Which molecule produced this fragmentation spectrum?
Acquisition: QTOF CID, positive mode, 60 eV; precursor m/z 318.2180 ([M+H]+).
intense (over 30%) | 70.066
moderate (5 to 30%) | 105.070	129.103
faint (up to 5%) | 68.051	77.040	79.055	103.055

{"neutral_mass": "317.2103", "precursor_ion": "C18H28N3O2+", "fragments": "129.103 C6H13N2O+, 105.070 C8H9+, 77.040 C6H5+, 70.066 C4H8N+", "diagnostic_ions": "77.040 = phenyl, 70.066 = pyrrolinium (proline/pyrrolidine immonium)", "formula": "C18H27N3O2", "rdbe": "7", "groups": "amide, urea, benzene ring, pyrrolidine", "smiles": "CCC(Cc1ccc(C)cc1)NC(=O)N1CCCC1C(=O)NC"}
